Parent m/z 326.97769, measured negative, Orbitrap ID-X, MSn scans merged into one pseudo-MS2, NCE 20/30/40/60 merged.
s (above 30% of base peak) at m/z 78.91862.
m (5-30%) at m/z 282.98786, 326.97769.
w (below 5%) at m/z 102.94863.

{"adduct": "[M-H]-", "formula": "C15H9BrN2O2", "precursor_ion": "C15H8BrN2O2-", "smiles": "O=C(O)c1cc(-c2ccccn2)nc2ccc(Br)cc12"}
